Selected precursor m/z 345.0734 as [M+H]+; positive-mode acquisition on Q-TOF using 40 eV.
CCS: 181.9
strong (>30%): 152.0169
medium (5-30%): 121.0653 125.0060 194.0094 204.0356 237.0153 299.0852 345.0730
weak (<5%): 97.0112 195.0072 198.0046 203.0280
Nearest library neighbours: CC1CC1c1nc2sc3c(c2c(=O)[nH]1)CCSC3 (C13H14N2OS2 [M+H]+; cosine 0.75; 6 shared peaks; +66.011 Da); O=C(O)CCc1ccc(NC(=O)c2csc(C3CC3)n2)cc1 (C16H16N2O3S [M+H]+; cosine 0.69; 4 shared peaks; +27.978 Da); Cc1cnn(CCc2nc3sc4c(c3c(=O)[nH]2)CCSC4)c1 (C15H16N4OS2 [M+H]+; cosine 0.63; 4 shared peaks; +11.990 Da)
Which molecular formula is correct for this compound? C17H16N2O2S2
Fragment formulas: 299.0852 C16H15N2O2S+, 237.0153 C10H9N2OS2+, 204.0356 C10H8N2OS+, 203.0280 C10H7N2OS+, 121.0653 C8H9O+
Deduced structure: COc1cccc(Cc2nc3sc4c(c3c(=O)[nH]2)CCSC4)c1
Library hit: 5-[(3-methoxyphenyl)methyl]-8,11-dithia-4,6-diazatricyclo[7.4.0.0,2,7]trideca-1(9),2(7),5-trien-3-one
